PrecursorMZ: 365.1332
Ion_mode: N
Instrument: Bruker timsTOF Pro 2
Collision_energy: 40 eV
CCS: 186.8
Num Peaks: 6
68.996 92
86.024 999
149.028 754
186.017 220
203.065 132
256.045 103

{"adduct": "[M+HCOO]-", "fragments": "186.017 C8H3F3NO-; 86.024 C3H4NO2-; 68.996 CF3-", "formula": "C14H19F3N2O3", "rdbe": "5", "smiles": "CC(C)Oc1ccc(CNC(=O)NCCO)c(C(F)(F)F)c1", "name": "3-(2-hydroxyethyl)-1-{[4-(propan-2-yloxy)-2-(trifluoromethyl)phenyl]methyl}urea"}
